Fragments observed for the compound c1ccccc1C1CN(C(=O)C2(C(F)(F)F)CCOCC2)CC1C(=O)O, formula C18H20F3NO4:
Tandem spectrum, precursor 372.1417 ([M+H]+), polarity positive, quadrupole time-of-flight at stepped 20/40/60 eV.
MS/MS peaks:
85.0450 27, 103.0355 23 C5H5F2+, 105.0513 29 C5H7F2+, 115.0356 35 C6H5F2+, 129.0701 25 C10H9+, 133.0465 37 C6H7F2O+, 137.0211 18 C5H4F3O+, 153.0524 49 C6H8F3O+, 174.0917 22 C11H12NO+, 181.0470 30 C7H8F3O2+, 354.1315 30 C18H19F3NO3+, 372.1426 100 C18H21F3NO4+
Ion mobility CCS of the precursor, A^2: 175.6
